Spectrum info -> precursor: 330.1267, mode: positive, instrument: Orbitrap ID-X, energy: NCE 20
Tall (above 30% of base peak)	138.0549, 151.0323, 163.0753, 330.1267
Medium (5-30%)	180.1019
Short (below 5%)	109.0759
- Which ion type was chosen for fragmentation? [M+H]+
- Which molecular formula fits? C17H19N3O2S
- Deduced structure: CC(C)Oc1ccccc1C(=O)NC(=S)NCc1cccnc1
- Annotated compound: N-(2-isopropoxybenzoyl)-N'-(3-pyridinylmethyl)thiourea
